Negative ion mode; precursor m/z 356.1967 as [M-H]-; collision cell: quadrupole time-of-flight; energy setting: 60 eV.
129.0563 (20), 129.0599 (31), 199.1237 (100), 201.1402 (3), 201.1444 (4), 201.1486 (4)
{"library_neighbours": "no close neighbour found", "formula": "C20H27N3O3", "fragments": "201.1402 C13H17N2-; 199.1237 C13H15N2-; 129.0599 C9H7N-; 129.0563 C6H9O3-", "name": "5-{4-[(pyrrolidin-1-yl)methyl]-2,3-dihydro-1H-indole-1-carbonyl}piperidine-2-carboxylic acid", "smiles": "O=C(O)C1CCC(C(=O)N2CCc3c(CN4CCCC4)cccc32)CN1"}
